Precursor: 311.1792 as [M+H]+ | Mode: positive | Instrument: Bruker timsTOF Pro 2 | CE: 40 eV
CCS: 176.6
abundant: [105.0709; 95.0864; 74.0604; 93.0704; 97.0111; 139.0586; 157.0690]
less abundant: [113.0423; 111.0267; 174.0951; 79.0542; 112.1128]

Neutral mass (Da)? 310.1715
What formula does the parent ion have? C16H27N2O2S+
Note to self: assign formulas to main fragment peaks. 157.0690 C8H13OS+, 139.0586 C8H11S+, 113.0423 C6H9S+, 105.0709 C8H9+, 97.0111 C5H5S+, 95.0864 C7H11+, 93.0704 C7H9+, 74.0604 C3H8NO+
Note: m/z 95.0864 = C7H11+
m/z 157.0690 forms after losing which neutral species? C8H14N2O
Provide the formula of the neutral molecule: C16H26N2O2S
Compute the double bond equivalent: 5
Anyone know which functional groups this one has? urea, thioether
SMILES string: O=C(NCC1CC=CCC1)NC1CCOC2(CCSC2)C1
